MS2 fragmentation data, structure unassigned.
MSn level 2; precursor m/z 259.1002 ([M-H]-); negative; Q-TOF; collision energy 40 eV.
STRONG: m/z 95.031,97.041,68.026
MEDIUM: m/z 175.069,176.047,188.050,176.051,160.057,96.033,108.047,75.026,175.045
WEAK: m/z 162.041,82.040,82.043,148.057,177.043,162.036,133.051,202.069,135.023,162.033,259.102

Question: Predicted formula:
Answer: C13H13FN4O
Question: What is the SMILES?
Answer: O=C(Cn1ccnn1)NC1(c2cccc(F)c2)CC1
Question: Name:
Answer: N-[1-(3-fluorophenyl)cyclopropyl]-2-(1H-1,2,3-triazol-1-yl)acetamide
